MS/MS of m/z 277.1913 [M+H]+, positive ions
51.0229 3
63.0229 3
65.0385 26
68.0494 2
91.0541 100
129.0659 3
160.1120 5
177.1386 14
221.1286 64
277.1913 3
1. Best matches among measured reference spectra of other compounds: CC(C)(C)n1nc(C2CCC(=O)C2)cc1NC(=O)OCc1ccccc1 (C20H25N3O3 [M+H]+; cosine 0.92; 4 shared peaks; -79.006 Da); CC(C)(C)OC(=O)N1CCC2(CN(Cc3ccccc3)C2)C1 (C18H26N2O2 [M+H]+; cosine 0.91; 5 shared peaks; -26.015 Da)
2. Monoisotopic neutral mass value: 276.1838
3. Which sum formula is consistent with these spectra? C16H24N2O2
4. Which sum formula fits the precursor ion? C16H25N2O2+
5. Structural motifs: tertiary amine; carbamate; benzene ring; pyrrolidine
6. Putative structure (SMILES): C(=O)(NC1CCN(Cc2ccccc2)C1)OC(C)(C)C
7. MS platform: Orbitrap ID-X, MSn scans merged into one pseudo-MS2
8. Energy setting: NCE 15/20/30/40/60 merged
